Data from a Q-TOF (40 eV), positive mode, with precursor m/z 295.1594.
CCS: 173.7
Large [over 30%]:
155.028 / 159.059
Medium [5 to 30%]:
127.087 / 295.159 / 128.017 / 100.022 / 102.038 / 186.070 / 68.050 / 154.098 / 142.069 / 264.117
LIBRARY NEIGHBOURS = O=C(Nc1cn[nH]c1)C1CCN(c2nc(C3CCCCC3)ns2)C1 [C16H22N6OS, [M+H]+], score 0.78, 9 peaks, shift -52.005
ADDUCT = [M+H]+
FORMULA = C14H22N4OS
PRECURSOR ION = C14H23N4OS+
FRAGMENTS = 264.117 C13H18N3OS+, 127.087 C6H11N2O+, 68.050 C4H6N+
NEUTRAL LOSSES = CH5N (methylamine) to 264.117
RDBE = 6
SMILES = c1(N2CCC(C(=O)NC)C2)nc(C2CCCCC2)ns1
